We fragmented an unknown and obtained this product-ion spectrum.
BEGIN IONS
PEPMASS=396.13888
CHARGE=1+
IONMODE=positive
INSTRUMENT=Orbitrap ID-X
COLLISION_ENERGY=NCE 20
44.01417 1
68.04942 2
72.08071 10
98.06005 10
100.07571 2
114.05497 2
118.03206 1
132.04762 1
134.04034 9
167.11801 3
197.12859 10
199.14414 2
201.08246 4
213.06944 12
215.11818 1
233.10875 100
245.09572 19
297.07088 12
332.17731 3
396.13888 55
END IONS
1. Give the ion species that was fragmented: [M+H]+
2. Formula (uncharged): C18H22FN3O4S
3. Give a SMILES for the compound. COC1CC(C(=O)N2CCCC2)N(S(=O)(=O)Cc2cc(C#N)ccc2F)C1
